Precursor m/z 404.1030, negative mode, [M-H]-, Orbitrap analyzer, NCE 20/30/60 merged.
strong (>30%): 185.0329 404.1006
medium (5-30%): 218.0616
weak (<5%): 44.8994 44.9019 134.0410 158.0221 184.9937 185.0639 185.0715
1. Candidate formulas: C11H17F5N7O2P (+0.3 ppm), C14H23ClF3N3O3S (+0.5 ppm), C20H15F4N3O2 (+0.6 ppm), C23H17F2N3S (-2.1 ppm), C13H22ClF2N3O7 (-2.9 ppm); 86 CHNOPSFCl formulas within 5 ppm
2. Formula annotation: C20H15F4N3O2
3. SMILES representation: CC(O)(Cn1ccc2cc(F)ccc21)C(=O)Nc1ccc(C#N)c(C(F)(F)F)c1
4. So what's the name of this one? (R)-UT-155
